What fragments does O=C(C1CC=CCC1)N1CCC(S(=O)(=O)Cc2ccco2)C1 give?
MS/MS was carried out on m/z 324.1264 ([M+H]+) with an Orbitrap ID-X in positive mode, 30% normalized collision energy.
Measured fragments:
strong [> 30 %]:
81.033, 81.070, 216.069
medium [5–30 %]:
79.021, 179.130, 324.126
weak [≤ 5 %]:
109.064, 178.123
